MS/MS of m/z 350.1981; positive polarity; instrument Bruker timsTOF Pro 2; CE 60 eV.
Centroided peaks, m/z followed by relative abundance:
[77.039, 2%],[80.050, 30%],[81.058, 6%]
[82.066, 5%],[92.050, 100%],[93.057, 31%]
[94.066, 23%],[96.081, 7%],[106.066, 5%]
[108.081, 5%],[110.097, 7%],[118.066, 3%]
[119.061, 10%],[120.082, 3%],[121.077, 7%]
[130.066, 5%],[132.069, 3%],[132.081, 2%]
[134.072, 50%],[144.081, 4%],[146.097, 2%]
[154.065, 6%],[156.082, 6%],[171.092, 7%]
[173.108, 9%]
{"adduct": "[M+H]+", "formula": "C20H23N5O", "smiles": "Cc1cccc(-c2noc(CC3CCN(Cc4ccccn4)CC3)n2)n1"}
